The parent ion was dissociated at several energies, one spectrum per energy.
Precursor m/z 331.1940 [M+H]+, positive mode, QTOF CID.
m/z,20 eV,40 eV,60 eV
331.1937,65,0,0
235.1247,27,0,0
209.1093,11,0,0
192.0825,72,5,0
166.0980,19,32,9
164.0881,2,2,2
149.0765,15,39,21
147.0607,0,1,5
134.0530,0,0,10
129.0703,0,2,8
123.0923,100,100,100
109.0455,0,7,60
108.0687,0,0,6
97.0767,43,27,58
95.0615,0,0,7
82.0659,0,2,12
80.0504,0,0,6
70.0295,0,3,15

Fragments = 235.1247 C13H16FN2O+; 209.1093 C11H14FN2O+; 192.0825 C11H11FNO+; 166.0980 C8H12N3O+; 149.0765 C10H10F+; 134.0530 C9H7F+; 109.0455 C7H6F+; 97.0767 C5H9N2+
Formula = C18H23FN4O
Smiles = Cc1nn(C)cc1C(C)NC(=O)N1CCCC1c1cccc(F)c1
